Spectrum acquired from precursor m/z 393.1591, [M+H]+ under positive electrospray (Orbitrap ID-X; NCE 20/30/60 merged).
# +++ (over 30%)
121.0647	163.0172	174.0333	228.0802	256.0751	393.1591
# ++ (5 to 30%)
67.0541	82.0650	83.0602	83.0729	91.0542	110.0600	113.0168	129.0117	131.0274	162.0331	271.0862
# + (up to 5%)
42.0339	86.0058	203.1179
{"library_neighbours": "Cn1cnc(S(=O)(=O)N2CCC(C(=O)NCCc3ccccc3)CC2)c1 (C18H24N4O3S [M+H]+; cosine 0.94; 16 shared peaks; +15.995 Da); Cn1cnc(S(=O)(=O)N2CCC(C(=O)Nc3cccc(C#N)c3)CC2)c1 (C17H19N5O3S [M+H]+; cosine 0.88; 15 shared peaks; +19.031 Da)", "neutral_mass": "392.1518", "formula": "C18H24N4O4S", "precursor_ion": "C18H25N4O4S+", "rdbe": "9", "smiles": "COc1cccc(CNC(=O)C2CCN(S(=O)(=O)c3cn(C)cn3)CC2)c1", "name": "N-[(3-METHOXYPHENYL)METHYL]-1-[(1-METHYL-1H-IMIDAZOL-4-YL)SULFONYL]PIPERIDINE-4-CARBOXAMIDE"}
